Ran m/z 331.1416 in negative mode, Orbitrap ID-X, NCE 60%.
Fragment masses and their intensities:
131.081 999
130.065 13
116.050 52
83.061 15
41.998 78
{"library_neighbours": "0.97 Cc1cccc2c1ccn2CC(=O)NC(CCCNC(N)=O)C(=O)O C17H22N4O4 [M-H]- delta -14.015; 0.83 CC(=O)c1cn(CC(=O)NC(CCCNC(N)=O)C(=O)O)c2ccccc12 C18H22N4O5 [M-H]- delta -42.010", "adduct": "[M-H]-", "candidate_formulas": "C16H26ClFN2S (-0.1 ppm), C16H20N4O4 (+1.3 ppm), C11H23F3N4O2S (-1.5 ppm), C19H19F3N2 (-3.5 ppm), C13H27ClF2N2OS (-3.6 ppm); 25 CHNOPSFCl formulas within 5 ppm", "formula": "C16H20N4O4", "class": "Carboxylic acids and derivatives / Amino acids, peptides, and analogues", "groups": "carboxylic acid, amide, urea, benzene ring, indole", "smiles": "O=C(O)C(CCCNC(N)=O)NC(=O)Cn1ccc2ccccc21", "name": "EiM08-11096"}
